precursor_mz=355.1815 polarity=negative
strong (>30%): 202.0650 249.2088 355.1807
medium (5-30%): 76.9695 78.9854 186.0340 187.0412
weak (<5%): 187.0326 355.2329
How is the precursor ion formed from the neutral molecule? [M-H]-
Chemical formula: C16H28N4O3S
Which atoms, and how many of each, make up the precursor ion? C16H27N4O3S-
Identify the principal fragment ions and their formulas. 202.0650 C7H12N3O2S-; 78.9854 CH3O2S-; 76.9695 CHO2S-
Resolved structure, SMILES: CC(C)c1nnc(S(=O)(=O)CC(=O)NC2CCCCCCC2)n1C
Instrument: Bruker timsTOF Pro 2
Which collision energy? 20/40/60 eV combined
Collision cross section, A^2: 191.8
